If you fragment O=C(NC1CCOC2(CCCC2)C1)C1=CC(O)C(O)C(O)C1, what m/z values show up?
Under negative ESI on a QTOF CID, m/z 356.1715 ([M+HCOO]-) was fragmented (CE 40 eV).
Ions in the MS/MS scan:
Big peaks, > 30 %: m/z 111.046 [C6H7O2-] / 236.129 [C13H18NO3-] / 274.145 [C16H20NO3-]
Mid-size peaks, 5–30 %: m/z 81.035 [C5H5O-] / 93.034 [C6H5O-] / 264.161 [C15H22NO3-]
Small peaks, ≤ 5 %: m/z 83.051 [C5H7O-] / 178.090
Collision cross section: 188.0
